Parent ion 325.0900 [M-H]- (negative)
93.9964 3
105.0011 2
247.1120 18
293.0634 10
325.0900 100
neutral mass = 326.0970
formula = C11H22N2O5S2
precursor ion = C11H21N2O5S2-
fragments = 293.0634 C10H17N2O4S2-, 247.1120 C10H19N2O3S-
groups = methoxy, sulfonamide, piperidine
smiles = COC1(CNS(=O)(=O)C2CC2)CCN(S(C)(=O)=O)CC1
instrument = Orbitrap ID-X
collision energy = NCE 20
